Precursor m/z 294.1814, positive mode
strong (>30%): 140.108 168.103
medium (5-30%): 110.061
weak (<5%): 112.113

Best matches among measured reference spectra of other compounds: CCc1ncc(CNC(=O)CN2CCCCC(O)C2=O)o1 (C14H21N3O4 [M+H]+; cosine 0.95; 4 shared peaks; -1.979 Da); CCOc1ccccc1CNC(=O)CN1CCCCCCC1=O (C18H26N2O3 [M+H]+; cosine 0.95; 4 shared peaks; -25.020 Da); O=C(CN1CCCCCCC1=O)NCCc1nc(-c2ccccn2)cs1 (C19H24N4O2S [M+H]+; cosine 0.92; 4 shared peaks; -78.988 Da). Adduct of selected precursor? [M+H]+. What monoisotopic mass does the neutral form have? 293.1739. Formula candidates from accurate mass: C15H23N3O3 (+0.6 ppm), C12H24FN3O4 (-3.3 ppm), C15H26ClF2N (+6.6 ppm); 14 CHNOPSFCl formulas within 10 ppm. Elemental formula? C15H23N3O3. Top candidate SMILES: O=C(CN1CCCCCCC1=O)NCc1oc(C)nc1C. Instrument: Bruker timsTOF Pro 2. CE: 20 eV. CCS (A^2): 164.4.
